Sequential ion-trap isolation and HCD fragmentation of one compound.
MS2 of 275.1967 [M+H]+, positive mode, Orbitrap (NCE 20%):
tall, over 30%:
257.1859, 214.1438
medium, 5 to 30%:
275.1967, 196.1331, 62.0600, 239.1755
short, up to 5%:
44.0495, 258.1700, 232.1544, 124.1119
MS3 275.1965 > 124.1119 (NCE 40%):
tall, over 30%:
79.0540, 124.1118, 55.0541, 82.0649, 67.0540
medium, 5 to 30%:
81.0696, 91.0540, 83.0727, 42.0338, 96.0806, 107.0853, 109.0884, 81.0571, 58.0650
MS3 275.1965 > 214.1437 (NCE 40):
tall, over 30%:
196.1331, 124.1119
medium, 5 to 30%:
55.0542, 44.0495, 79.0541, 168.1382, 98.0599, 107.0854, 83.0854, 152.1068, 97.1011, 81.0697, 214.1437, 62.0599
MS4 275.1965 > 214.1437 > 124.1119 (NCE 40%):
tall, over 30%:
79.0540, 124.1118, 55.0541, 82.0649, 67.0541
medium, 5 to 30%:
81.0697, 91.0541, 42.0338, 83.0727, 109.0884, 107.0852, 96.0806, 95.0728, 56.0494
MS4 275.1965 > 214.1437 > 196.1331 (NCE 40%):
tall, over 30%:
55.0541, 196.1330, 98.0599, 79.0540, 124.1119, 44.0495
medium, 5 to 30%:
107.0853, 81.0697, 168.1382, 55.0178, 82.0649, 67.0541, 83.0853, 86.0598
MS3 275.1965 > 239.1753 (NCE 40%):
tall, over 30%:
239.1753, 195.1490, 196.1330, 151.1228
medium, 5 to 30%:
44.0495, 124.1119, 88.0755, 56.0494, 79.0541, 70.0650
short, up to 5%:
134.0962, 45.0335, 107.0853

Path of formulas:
C13H27N2O4+ -(C5H13NO4)-> C8H14N+
C13H27N2O4+ -(C2H7NO)-> C11H20NO3+ -(C3H6O3)-> C8H14N+
C13H27N2O4+ -(C2H7NO)-> C11H20NO3+ -(H2O)-> C11H18NO2+
C13H27N2O4+ -(H4O2)-> C13H23N2O2+
Q: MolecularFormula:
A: C13H26N2O4
Q: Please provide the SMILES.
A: C(CCCC(=O)NCCO)CCCC(=O)NCCO
Q: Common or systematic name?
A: Adelmidrol
